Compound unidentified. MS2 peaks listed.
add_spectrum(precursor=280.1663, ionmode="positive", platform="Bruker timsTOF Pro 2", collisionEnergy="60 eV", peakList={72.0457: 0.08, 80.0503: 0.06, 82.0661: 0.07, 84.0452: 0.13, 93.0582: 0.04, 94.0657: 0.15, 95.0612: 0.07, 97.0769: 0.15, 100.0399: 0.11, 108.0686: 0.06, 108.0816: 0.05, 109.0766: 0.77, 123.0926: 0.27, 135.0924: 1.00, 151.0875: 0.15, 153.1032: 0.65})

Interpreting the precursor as [M+H]+ gives M = 280.1663 - 1.0073, i.e. 279.1590 Da.
Mass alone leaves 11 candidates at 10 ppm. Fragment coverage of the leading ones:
C14H21N3O3 +2.6 ppm, 98%
C12H18FN7 -6.3 ppm, 70%
C8H22N7O2P +6.3 ppm, 68%
C14H21N3O3 explains m/z 153.1032 as C8H13N2O+, a fragment for which C12H18FN7 has no subformula.
On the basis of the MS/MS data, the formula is C14H21N3O3 (+2.6 ppm; 6 rings and double bonds).
Interpreting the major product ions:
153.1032 C8H13N2O+, loss of C6H9NO2
151.0875 C8H11N2O+, loss of C6H11NO2
135.0924 C8H11N2+, loss of C6H11NO3
123.0926 C7H11N2+, loss of C7H11NO3
109.0766 C6H9N2+, loss of C8H13NO3
97.0769 C5H9N2+, loss of C9H13NO3
94.0657 C6H8N+, loss of C8H14N2O3
Substructure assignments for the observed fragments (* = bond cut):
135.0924 *CC(*)Cn1nc(C)cc1C
123.0926 *C(*)Cn1nc(C)cc1C
109.0766 *Cn1nc(C)cc1C
97.0769 *n1nc(C)cc1C
Candidate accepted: c1c(C)nn(CC2CN(C3CCOC3=O)CCO2)c1C, C14H21N3O3.
